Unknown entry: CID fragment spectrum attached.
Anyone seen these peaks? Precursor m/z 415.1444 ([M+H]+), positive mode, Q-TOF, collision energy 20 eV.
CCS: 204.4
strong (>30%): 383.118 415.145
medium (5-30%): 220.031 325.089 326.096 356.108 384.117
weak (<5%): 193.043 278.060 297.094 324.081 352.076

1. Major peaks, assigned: 383.118 C19H19N4O3S+, 356.108 C18H18N3O3S+, 326.096 C17H16N3O2S+, 324.081 C17H14N3O2S+
2. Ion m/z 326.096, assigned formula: C17H16N3O2S+
3. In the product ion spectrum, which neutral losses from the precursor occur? CH4O (methanol) to 383.118
4. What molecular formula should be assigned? C20H22N4O4S
5. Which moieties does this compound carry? amide, methoxy, benzene ring, thiophene, pyrimidine
6. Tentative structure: c1(C(=O)NC(C(=O)NC)c2ccccc2)sc2nc(COC)nc(OC)c2c1C
7. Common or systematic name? (2R)-2-{[4-methoxy-2-(methoxymethyl)-5-methylthieno[2,3-d]pyrimidin-6-yl]formamido}-N-methyl-2-phenylacetamide
